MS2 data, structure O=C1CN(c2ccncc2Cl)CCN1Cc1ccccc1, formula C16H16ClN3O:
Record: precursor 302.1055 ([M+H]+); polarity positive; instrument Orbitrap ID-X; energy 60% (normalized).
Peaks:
```text
- 91.054:57
- 99.055:5
- 113.003:31
- 114.010:48
- 119.060:11
- 127.018:18
- 140.013:5
- 141.021:100
- 142.029:7
- 154.005:18
- 154.029:9
- 155.037:83
- 175.074:12
- 176.082:4
- 211.051:6
- 302.105:20
```
